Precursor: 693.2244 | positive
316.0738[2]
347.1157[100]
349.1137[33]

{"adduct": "[2M+H]+", "neutral_mass": "346.1084", "formula": "C18H19ClN2O3", "precursor_ion": "C36H39Cl2N4O6+", "fragments": "347.1157 C18H20ClN2O3+", "smiles": "CCN(C(=O)COc1cccc(C(=O)NC)c1)c1ccccc1Cl", "instrument": "Bruker timsTOF Pro 2", "collision_energy": "20 eV", "ccs": "255.0"}
